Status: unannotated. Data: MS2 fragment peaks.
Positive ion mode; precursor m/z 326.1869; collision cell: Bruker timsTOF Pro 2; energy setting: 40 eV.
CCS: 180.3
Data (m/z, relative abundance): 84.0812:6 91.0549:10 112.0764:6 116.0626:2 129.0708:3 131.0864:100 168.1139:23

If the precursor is [M+H]+, then M = 326.1869 - 1.0073 = 325.1796 Da.
Of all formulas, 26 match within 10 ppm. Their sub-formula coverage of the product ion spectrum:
C16H24FN3O3 -1.7 ppm, 100%
C19H23N3O2 +1.8 ppm, 100%
C12H20FN9O +6.6 ppm, 100%
Result: C19H23N3O2 (+1.8 ppm, RDBE 10). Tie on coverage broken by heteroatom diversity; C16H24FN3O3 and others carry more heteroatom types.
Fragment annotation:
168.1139 C8H14N3O+, loss of C11H10O
131.0864 C10H11+, loss of C9H13N3O2
112.0764 C6H10NO+, loss of C13H14N2O
91.0549 C7H7+, loss of C12H17N3O2; benzyl/tropylium
84.0812 C5H10N+, loss of C14H14N2O2; tetrahydropyridinium (piperidine type)
Parts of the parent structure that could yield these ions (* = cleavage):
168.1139 *N1CCC(c2nc(C)no2)CC1
131.0864 *C1CCCc2ccccc21
112.0764 *C(=O)N1CCC(*)CC1
91.0549 *Cc1ccccc1*
We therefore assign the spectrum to Cc1noc(C2CCN(C(=O)C3CCCc4ccccc43)CC2)n1, a compound of formula C19H23N3O2.
Without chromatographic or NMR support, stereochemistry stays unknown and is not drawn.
